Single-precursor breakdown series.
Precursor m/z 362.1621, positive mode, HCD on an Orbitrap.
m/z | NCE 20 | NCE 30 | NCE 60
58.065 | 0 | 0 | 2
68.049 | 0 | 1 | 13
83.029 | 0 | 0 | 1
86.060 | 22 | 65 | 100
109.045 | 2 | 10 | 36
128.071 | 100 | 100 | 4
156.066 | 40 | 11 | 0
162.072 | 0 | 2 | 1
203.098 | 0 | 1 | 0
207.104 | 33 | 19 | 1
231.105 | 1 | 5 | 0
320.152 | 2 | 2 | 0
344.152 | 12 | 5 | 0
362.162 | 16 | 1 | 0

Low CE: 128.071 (C6H10NO2+) most intense. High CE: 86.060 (C4H8NO+) most intense.
ADDUCT: [M+H]+
FRAGMENTS: 344.152 C17H19FN5O2+, 207.104 C10H12FN4+, 156.066 C7H10NO3+, 128.071 C6H10NO2+, 109.045 C7H6F+, 86.060 C4H8NO+, 68.049 C4H6N+
FORMULA: C17H20FN5O3
SMILES: CC(=O)N1CC(O)CC1C(=O)Nc1nnn(Cc2ccccc2F)c1C
